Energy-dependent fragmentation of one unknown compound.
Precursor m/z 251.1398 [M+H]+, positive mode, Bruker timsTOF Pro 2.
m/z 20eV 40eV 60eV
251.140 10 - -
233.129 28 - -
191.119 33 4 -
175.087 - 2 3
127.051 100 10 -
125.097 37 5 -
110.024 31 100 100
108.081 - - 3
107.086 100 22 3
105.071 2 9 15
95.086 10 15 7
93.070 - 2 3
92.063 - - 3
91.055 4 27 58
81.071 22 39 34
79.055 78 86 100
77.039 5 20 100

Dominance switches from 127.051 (C5H7N2O2+) to 110.024 (C5H4NO2+) across the collision energy range.
{"formula": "C13H18N2O3", "smiles": "N(C(=O)c1cc(C)on1)C1CCOC12CCCC2", "name": "5-methyl-N-{1-oxaspiro[4.4]nonan-4-yl}-1,2-oxazole-3-carboxamide"}
